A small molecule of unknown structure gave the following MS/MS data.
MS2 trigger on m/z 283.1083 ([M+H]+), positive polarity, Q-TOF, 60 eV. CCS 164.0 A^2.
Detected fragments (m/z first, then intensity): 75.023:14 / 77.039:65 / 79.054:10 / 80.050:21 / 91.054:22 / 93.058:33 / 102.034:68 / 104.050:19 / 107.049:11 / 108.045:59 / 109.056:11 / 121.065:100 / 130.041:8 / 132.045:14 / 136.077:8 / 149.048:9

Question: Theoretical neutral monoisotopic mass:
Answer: 282.1004
Question: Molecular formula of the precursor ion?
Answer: C16H15N2O3+
Question: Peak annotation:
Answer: 108.045 C6H6NO+, 102.034 C7H4N+, 93.058 C6H7N+, 91.054 C7H7+, 77.039 C6H5+
Question: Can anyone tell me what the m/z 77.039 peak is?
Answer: C6H5+
Question: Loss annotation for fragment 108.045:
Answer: C10H9NO2
Question: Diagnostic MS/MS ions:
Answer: 77.039 = phenyl
Question: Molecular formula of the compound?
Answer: C16H14N2O3
Question: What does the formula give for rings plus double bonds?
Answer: 11
Question: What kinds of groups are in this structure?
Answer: amide, methoxy, nitrile, benzene ring
Question: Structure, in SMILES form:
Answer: COc1ccc(NC(=O)COc2ccccc2C#N)cc1
